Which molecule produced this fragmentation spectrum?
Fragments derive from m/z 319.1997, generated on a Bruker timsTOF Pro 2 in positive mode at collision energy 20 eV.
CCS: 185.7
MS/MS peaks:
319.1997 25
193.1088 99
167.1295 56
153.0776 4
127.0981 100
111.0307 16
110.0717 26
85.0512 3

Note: [M+H]+ assumed; M = 319.1997 - 1.0073 = 318.1924 Da.
Mass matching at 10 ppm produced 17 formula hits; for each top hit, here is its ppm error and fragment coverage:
C16H25F3N2O +1.7 ppm, 100%
C14H22N8O +2.4 ppm, 100%
C14H30N4S2 +3.9 ppm, 100%
C18H26N2O3 -6.0 ppm, 100%
The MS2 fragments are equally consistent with C14H22N8O and with C14H30N4S2; C14H22N8O is the formula (+2.4 ppm, RDBE 8).
Breaking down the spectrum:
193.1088 C9H13N4O+, loss of C5H10N4
167.1295 C8H15N4+, loss of C6H8N4O
153.0776 C6H9N4O+, loss of C8H14N4
127.0981 C5H11N4+, loss of C9H12N4O
111.0307 C3H3N4O+, loss of C11H20N4
110.0717 C5H8N3+, loss of C9H15N5O
Cleaved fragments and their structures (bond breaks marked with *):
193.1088 *C(=O)Nc1ncn(C2CCCCC2)n1
167.1295 *Nc1ncn(C2CCCCC2)n1
153.0776 *C(=O)NCCCc1nc[nH]n1
127.0981 *NCCCc1nc[nH]n1
Conclusion: 1-(1-cyclohexyl-1H-1,2,4-triazol-3-yl)-3-[3-(1H-1,2,4-triazol-3-yl)propyl]urea, C14H22N8O, O=C(NCCCc1nc[nH]n1)Nc1ncn(C2CCCCC2)n1.
